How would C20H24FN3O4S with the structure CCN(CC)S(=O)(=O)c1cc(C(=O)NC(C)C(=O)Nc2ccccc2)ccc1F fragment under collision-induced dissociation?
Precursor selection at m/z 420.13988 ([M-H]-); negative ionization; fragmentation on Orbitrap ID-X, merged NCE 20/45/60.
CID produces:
dominant | 92.05010 [C6H6N-], 420.14021 [C20H23FN3O4S-]
intermediate | 41.99808 [CNO-], 63.96196 [O2S-], 64.96978 [HO2S-], 136.04319 [C4H10NO2S-], 147.04850, 161.07128 [C9H9N2O-], 189.06629 [C10H9N2O2-], 191.03815, 211.98146, 327.08193 [C14H16FN2O4S-]
